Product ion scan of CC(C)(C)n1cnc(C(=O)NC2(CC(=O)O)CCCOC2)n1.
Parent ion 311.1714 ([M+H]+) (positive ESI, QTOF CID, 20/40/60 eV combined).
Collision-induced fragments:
> (255.1090 100%)
> (237.0989 70%)
> (113.0462 57%)
> (96.0199 47%)
> (311.1718 28%)
> (195.0883 18%)
> (97.0655 15%)
